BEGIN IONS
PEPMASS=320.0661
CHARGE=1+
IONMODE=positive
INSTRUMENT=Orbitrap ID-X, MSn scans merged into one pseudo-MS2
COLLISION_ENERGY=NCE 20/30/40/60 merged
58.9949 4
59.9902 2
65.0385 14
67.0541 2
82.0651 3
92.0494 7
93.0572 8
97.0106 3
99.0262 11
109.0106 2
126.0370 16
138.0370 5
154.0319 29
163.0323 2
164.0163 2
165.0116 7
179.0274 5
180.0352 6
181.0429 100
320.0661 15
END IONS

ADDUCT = [M+H]+
NEUTRAL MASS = 319.0591
FORMULA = C15H11F2N3OS
SMILES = Cc1sc2ncn(N=Cc3c(F)cccc3F)c(=O)c2c1C
